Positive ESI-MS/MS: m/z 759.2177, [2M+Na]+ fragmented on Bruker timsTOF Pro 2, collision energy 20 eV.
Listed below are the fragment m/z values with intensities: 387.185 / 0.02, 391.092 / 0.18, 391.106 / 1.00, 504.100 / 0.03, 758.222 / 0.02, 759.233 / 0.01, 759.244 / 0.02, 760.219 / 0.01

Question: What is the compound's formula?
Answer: C18H16F4N2O2
